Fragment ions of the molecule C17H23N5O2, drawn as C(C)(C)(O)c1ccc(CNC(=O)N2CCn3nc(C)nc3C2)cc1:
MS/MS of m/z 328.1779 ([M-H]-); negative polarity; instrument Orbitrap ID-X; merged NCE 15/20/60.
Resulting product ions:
mz,intensity,formula
41.9981,113,CNO-
95.0484,43,C4H5N3-
107.0610,255,C6H7N2-
137.0828,83,C6H9N4-
146.0605,193,C9H8NO-
174.0553,999,C10H8NO2-
282.1244,220,
328.1777,33,C17H22N5O2-
